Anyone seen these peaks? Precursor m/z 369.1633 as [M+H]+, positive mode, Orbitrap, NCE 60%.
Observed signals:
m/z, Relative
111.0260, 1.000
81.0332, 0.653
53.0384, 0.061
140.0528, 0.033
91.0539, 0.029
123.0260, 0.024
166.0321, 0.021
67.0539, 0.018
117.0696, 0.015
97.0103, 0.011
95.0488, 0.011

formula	C21H24N2O2S
smiles	O=C(NCCCc1ccccc1)N(CCc1cccs1)Cc1ccco1
